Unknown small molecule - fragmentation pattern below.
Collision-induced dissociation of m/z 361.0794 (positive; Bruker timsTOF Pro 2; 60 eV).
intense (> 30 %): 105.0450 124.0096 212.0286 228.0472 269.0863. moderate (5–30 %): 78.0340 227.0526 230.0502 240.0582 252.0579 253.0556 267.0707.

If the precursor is [M+H]+, then M = 361.0794 - 1.0073 = 360.0721 Da.
140 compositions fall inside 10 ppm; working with C16H16N4O2S2 (+1.8 ppm; RDBE 11).
Candidate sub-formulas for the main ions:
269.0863 C14H13N4S+, loss of C2H4O2S
267.0707 C14H11N4S+, loss of C2H6O2S
253.0556 C13H9N4S+, loss of C3H8O2S
252.0579 C14H10N3S+, loss of C2H7NO2S
240.0582 C13H10N3S+, loss of C3H7NO2S
212.0286 C11H6N3S+, loss of C5H11NO2S
78.0340 C5H4N+, loss of C11H13N3O2S2
Substructures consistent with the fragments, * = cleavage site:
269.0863 *CC(*)CNc1nc(-c2ccccn2)nc2sccc12
267.0707 *CC(*)CNc1nc(-c2ccccn2)nc2sccc12
253.0556 *C(*)CNc1nc(-c2ccccn2)nc2sccc12
212.0286 *c1nc(-c2ccccn2)nc2sccc12
Assigned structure O=S1(=O)CCCC1CNc1nc(-c2ccccn2)nc2sccc12; molecular formula C16H16N4O2S2.
